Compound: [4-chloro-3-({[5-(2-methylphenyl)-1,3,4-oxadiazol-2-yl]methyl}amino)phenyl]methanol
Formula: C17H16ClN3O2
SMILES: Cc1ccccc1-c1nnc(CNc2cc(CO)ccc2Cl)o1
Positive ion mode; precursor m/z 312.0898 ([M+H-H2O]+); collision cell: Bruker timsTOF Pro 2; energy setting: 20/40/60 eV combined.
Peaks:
**Major, above 30% of base peak** 276.1136 [C17H14N3O+]	131.0607 [C8H7N2+]
**Moderate, 5-30%** 312.0894 [C17H15ClN3O+]	159.0555 [C9H7N2O+]	104.0496 [C7H6N+]	77.0384 [C6H5+]
**Minor, below 5%** 195.0318	167.0381	154.0424 [C8H9ClN+]	106.0652 [C7H8N+]	79.0542 [C6H7+]
CCS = 167.2
